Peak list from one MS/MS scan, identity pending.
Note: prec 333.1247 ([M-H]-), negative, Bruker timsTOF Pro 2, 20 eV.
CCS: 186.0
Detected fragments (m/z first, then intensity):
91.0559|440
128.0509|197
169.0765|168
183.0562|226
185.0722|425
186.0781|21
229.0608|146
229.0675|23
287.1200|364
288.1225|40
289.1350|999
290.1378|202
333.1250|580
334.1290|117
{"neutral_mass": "334.1317", "precursor_ion": "C20H17N2O3-", "fragments": "289.1350 C19H17N2O-, 185.0722 C11H9N2O-, 91.0559 C7H7-", "neutral_losses": "CO2 (carbon dioxide) to 289.1350", "formula": "C20H18N2O3", "rdbe": "13", "groups": "carboxylic acid, amide, benzene ring, pyridine", "smiles": "O=C(O)CN(CCc1ccccc1)C(=O)c1cccc2cnccc12"}
